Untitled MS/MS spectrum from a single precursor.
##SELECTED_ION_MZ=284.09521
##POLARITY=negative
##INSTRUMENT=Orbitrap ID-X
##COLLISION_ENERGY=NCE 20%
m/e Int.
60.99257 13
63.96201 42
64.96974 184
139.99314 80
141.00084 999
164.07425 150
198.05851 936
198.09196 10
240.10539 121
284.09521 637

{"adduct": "[M-H]-", "formula": "C13H19NO4S", "name": "probenecid", "smiles": "CCCN(CCC)S(=O)(=O)c1ccc(C(=O)O)cc1"}
